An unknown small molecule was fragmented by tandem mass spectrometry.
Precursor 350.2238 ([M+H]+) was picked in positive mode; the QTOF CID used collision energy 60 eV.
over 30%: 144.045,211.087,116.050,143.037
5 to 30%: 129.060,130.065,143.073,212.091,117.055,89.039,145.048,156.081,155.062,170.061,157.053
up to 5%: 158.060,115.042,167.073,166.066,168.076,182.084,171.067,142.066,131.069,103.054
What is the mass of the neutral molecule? 349.2154. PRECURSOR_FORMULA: C22H28N3O+. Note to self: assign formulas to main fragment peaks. 211.087 C13H11N2O+; 144.045 C9H6NO+; 116.050 C8H6N+. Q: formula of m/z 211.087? C13H11N2O+. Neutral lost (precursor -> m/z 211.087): C9H17N. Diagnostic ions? 130.065 = indolylmethyl (quinolinium). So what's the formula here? C22H27N3O. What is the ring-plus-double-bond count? 11. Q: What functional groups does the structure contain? amide; nitrile; benzene ring; indole. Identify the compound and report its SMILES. N#CCCCn1cc(C(=O)N(C2CCCCC2)C2CC2)c2ccccc21.
